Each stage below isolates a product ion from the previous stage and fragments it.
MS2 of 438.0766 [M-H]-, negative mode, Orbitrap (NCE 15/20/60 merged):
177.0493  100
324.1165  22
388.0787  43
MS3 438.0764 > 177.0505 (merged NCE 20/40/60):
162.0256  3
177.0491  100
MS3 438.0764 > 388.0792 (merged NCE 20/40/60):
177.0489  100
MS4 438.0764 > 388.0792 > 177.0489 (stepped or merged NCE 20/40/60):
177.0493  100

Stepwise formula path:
C19H18F2N3O3S2- -(CF2)-> C18H18N3O3S2- -(C9H9NO3S)-> C9H9N2S-
Question: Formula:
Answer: C19H19F2N3O3S2
Question: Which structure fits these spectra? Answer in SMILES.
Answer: C(F)(F)S(=O)(=O)c1ccccc1C(=O)NCCn1nc(C)c(-c2ccsc2)c1C
